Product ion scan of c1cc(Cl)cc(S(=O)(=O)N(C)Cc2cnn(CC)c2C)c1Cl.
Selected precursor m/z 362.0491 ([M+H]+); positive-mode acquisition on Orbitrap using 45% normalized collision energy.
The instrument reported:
strong (>30%): 109.0760 [C6H9N2+] 123.0917 [C7H11N2+] 124.0995 [C7H12N2+] 172.9670 208.9228 [C6H3Cl2O2S+] 251.9649 [C8H8Cl2NO2S+]
medium (5-30%): 95.0604 [C5H7N2+] 152.1182 [C8H14N3+]
weak (<5%): 82.0651 97.0886 139.0500 362.0490 [C14H18Cl2N3O2S+]
